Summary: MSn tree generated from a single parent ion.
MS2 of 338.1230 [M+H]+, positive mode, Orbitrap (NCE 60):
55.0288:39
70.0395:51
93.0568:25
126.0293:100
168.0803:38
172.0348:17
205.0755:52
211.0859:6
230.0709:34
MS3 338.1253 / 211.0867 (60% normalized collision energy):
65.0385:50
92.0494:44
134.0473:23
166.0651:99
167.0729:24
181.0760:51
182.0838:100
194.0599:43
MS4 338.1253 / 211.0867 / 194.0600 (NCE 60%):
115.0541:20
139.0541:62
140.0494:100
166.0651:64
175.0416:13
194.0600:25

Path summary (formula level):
C17H16N5O3+, minus C4H5N3O2 gives C13H11N2O+, minus H3N gives C13H8NO+
{"formula": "C17H15N5O3", "smiles": "Nc1c(C(=O)Nc2ccccc2Nc2ccccc2)[nH]c(=O)[nH]c1=O", "name": "5-amino-2,6-dioxo-N-[2-(phenylamino)phenyl]-1,2,3,6-tetrahydropyrimidine-4-carboxamide"}
